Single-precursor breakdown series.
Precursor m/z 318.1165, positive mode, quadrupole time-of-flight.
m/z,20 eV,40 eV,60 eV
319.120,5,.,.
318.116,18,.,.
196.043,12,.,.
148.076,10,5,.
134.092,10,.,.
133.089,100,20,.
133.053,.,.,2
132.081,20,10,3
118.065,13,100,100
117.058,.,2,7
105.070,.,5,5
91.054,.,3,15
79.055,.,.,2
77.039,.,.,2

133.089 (C9H11N+) dominates at low energy and 118.065 (C8H8N+) at high energy.
ADDUCT: [M+H]+
FORMULA: C17H19NO3S
SMILES: COc1ccc(C)cc1S(=O)(=O)N1c2ccccc2CC1C
